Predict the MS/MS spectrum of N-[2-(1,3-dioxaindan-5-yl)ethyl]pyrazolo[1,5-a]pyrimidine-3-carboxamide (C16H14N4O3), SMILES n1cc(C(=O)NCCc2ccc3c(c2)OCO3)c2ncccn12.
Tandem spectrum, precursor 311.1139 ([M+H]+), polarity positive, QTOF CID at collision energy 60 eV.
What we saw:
66.034/0.04
79.030/0.04
91.030/0.21
91.055/0.04 [C7H7+]
118.040/0.54 [C6H4N3+]
146.035/1.00 [C7H4N3O+]
Ion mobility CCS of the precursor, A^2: 242.9
